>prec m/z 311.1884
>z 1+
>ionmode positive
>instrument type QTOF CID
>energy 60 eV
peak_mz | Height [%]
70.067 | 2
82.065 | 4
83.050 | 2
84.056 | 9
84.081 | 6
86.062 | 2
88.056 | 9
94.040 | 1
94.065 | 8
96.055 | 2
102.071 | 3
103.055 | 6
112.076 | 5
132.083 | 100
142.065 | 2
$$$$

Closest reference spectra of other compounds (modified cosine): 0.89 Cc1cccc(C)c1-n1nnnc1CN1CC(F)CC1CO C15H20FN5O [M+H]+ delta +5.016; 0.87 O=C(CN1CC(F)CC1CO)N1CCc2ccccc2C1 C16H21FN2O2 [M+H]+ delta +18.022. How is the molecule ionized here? [M+H]+. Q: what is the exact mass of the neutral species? 310.1805. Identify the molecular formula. C15H23FN4O2. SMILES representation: O=C(CN1CC(F)CC1CO)Nc1ccnn1C1CCCC1.
